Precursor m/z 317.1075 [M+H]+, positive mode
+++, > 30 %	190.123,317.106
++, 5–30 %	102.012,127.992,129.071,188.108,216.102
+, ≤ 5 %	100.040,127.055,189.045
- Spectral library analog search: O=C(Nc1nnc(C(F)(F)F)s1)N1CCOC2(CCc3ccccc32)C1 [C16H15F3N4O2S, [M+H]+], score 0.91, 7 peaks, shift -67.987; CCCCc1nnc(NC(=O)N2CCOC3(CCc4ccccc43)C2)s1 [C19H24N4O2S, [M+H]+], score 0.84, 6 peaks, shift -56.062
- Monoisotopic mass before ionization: 316.0994
- Suggest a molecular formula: C15H16N4O2S
- Can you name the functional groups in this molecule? urea, benzene ring, morpholine
- Give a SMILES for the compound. O=C(Nc1nncs1)N1CCOC2(CCc3ccccc32)C1
- Instrument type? Bruker timsTOF Pro 2
- Collision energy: 20 eV
- Collision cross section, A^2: 170.2
